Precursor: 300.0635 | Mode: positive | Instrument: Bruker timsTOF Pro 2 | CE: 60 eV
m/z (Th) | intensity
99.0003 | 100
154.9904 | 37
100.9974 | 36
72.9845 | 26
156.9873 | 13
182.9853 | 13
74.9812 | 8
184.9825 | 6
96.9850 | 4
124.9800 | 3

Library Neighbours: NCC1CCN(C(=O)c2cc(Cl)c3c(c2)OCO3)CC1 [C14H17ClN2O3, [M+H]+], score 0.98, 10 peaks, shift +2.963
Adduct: [M+H]+
Neutral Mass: 299.0561
Candidate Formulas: C13H14ClNO5 (+0.6 ppm), C7H15ClN5O4P (+4.0 ppm), C13H15FNO2PS (+5.7 ppm), C10H13F3NO4P (+9.3 ppm); 53 CHNOPSFCl formulas within 10 ppm
Formula: C13H14ClNO5
Precursor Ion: C13H15ClNO5+
Rdbe: 7
Groups: ester; amide; methoxy; benzene ring; aryl chloride
Smiles: COC(=O)C(C)(C)NC(=O)c1cc(Cl)c2c(c1)OCO2
